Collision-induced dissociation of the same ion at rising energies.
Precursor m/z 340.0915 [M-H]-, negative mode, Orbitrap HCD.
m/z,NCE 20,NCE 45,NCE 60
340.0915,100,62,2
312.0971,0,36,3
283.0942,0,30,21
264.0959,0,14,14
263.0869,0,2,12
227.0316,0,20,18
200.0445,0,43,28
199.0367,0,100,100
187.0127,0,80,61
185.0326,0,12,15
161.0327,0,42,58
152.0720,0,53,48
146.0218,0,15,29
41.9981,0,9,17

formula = C15H14F3N3O3
smiles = c1(C(F)(F)F)ccc(NC(=O)c2coc(C3CCOCC3)n2)cn1
